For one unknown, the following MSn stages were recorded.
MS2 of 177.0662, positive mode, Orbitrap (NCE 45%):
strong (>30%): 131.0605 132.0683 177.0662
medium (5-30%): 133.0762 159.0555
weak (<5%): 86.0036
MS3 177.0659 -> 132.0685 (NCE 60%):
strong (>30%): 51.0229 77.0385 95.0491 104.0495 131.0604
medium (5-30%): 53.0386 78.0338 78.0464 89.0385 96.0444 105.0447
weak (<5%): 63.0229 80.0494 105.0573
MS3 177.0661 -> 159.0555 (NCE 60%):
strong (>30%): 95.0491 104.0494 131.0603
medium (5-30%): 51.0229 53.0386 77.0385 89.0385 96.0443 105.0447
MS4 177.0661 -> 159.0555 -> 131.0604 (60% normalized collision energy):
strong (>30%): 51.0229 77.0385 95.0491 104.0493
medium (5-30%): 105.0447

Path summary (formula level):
C9H9N2O2+ -(CHO2)-> C8H8N2+
C9H9N2O2+ -(H2O)-> C9H7N2O+ -(CO)-> C8H7N2+
Ion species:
[M+H]+
Formula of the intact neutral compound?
C9H8N2O2
Suggested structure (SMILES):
O=C(O)Cc1ccc2nc[nH]c2c1
